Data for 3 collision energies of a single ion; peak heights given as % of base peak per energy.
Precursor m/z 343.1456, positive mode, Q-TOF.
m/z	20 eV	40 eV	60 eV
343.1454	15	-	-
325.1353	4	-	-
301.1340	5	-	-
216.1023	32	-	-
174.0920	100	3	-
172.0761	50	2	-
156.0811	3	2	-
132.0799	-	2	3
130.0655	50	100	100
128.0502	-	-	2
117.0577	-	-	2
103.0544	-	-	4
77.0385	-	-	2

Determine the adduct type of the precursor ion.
[M+H]+
Exercise: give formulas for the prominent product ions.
216.1023 C13H14NO2+; 172.0761 C11H10NO+; 130.0655 C9H8N+
Formula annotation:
C19H19FN2O3
Predicted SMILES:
CC(=O)N1CC(CCC(=O)Nc2cc(F)ccc2O)c2ccccc21
